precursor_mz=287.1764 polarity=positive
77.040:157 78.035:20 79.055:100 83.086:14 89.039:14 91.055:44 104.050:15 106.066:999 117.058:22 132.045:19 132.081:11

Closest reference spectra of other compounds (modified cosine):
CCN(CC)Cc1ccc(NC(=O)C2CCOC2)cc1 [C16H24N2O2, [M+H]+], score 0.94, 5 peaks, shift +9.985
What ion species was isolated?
[M+H]+
Q: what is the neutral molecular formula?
C17H22N2O2
Write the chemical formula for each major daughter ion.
106.066 C7H8N+; 91.055 C7H7+; 79.055 C6H7+; 77.040 C6H5+
Candidate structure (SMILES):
C=C(C)CC(C)C(=O)N1Cc2ccccc2NC(=O)C1C
Best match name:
4-(2,4-dimethylpent-4-enoyl)-3-methyl-2,3,4,5-tetrahydro-1H-1,4-benzodiazepin-2-one
MS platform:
Bruker timsTOF Pro 2
CE:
60 eV
